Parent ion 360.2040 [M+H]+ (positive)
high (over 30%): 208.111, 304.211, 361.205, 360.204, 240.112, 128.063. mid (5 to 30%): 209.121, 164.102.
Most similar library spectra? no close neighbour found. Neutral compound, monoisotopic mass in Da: 359.1957. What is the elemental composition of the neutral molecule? C18H25N5O3. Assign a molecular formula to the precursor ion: C18H26N5O3+. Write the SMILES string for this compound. Cn1nccc1C1OCCC1CN1CC(OCc2nc(C3CC3)no2)C1. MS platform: Bruker timsTOF Pro 2. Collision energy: 20/40/60 eV combined. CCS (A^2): 179.3.
